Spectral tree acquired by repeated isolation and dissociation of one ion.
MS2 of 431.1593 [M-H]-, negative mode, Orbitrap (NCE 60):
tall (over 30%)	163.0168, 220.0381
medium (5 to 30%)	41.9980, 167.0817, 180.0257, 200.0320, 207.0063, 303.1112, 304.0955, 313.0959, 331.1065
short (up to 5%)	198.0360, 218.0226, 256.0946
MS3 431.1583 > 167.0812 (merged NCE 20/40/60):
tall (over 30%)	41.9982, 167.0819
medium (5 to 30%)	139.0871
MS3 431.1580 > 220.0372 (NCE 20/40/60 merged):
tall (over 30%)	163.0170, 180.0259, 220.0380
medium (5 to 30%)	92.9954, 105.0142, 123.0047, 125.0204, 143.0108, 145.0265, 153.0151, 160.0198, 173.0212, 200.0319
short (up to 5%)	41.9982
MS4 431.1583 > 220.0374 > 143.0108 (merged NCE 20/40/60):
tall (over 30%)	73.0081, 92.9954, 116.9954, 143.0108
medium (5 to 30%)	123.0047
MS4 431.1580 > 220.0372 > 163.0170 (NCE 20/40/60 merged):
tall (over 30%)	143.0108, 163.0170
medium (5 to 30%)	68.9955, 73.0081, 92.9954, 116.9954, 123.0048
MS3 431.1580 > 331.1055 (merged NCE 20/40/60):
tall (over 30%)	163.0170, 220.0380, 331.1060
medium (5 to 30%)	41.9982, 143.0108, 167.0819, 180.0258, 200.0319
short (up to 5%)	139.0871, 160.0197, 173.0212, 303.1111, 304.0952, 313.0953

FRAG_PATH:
C20H23F4N2O4- -(C8H18FNO4)-> C12H5F3N- -(C5H3N)-> C7H2F3-
Question: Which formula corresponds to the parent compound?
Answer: C20H24F4N2O4
Question: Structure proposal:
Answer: C1CC(C(=O)NCC(=O)c2ccc(F)c(C(F)(F)F)c2)CCN1C(=O)OC(C)(C)C
